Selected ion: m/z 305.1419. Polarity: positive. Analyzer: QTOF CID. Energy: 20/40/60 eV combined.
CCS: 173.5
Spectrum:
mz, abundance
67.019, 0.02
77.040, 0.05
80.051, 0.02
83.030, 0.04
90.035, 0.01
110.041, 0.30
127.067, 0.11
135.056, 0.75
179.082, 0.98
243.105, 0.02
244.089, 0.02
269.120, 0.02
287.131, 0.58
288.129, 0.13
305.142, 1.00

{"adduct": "[M+H]+", "formula": "C15H17FN4O2", "smiles": "CC1Cc2c(C(=O)NCc3ccc(F)cn3)n[nH]c2C(C)O1"}
